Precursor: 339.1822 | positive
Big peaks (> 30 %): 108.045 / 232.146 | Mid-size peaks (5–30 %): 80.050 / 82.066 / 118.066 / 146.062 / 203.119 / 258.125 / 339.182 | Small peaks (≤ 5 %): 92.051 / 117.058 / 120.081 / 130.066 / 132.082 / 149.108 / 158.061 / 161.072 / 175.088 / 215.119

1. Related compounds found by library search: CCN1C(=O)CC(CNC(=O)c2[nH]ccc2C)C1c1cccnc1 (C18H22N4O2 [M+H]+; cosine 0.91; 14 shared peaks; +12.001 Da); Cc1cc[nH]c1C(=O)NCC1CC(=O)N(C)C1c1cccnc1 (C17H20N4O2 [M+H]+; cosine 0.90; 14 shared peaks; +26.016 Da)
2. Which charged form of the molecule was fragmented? [M+H]+
3. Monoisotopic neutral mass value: 338.1743
4. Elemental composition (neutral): C19H22N4O2
5. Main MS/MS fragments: 258.125 C14H16N3O2+; 232.146 C13H18N3O+; 203.119 C12H15N2O+; 118.066 C8H8N+; 108.045 C6H6NO+
6. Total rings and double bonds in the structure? 11
7. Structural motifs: amide, lactam, pyridine
8. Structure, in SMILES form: Cc1cc[nH]c1C(=O)NCC1CC(=O)N(C2CC2)C1c1cccnc1
9. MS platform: Bruker timsTOF Pro 2
10. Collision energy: stepped 20/40/60 eV
11. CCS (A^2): 185.4
